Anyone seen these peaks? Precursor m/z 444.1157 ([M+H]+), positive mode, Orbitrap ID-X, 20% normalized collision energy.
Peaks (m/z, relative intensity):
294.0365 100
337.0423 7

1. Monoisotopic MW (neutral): 443.1086
2. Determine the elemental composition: C20H21N5O3S2
3. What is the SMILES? Nn1c(SCC(=O)NC(=O)NCc2ccccc2)nc2sc3c(c2c1=O)CCCC3
